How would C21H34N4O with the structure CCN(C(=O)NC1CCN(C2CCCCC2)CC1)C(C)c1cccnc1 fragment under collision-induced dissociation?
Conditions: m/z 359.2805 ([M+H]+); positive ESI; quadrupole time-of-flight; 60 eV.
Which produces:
m_z <- c(77.0390, 78.0345, 79.0543, 80.0488, 83.0863, 84.0812, 106.0659, 108.0816, 127.0877, 139.1247, 209.1661)
I <- c(7, 15, 2, 2, 7, 16, 100, 2, 8, 2, 2)
